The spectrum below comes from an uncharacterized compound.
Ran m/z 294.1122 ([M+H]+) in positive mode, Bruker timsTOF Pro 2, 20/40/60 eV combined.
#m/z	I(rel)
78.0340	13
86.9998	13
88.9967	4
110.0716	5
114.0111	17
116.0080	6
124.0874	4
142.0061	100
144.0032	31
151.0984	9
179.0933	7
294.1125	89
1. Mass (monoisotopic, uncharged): 293.1043
2. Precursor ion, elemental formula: C13H17ClN5O+
3. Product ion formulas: 179.0933 C8H11N4O+; 151.0984 C7H11N4+; 142.0061 C6H5ClNO+; 124.0874 C6H10N3+; 114.0111 C5H5ClN+; 110.0716 C5H8N3+; 78.0340 C5H4N+
4. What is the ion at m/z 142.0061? C6H5ClNO+
5. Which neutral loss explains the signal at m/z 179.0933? C5H6ClN
6. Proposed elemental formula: C13H16ClN5O
7. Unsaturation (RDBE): 8
8. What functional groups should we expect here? amide; aryl chloride
9. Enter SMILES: CCc1nnc2n1CCN(C(=O)c1cc(Cl)cn1C)C2
